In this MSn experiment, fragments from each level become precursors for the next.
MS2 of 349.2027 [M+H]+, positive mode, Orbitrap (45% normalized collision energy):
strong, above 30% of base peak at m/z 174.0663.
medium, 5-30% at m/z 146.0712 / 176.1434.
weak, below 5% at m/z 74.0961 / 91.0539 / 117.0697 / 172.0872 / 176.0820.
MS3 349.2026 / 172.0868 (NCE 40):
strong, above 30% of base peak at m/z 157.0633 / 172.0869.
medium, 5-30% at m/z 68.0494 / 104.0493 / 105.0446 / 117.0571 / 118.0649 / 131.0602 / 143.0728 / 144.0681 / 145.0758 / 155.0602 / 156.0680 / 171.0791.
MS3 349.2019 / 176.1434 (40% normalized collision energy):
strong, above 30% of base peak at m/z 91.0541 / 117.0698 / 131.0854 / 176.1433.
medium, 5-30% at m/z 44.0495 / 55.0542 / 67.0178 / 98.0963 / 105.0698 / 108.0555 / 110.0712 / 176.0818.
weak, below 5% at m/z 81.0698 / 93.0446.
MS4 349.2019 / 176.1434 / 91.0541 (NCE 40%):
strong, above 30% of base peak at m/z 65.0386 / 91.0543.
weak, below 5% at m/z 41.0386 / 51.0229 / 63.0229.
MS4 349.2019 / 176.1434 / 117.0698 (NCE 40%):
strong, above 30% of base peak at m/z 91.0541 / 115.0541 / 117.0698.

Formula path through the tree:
C21H25N4O+, minus C9H7N3O gives C12H18N+, minus C5H11N gives C7H7+
C21H25N4O+, minus C9H7N3O gives C12H18N+, minus C3H9N gives C9H9+
formula	C21H24N4O
smiles	Cc1nc2ccnn2c(C)c1C(=O)N1CCCC(c2ccccc2)CC1
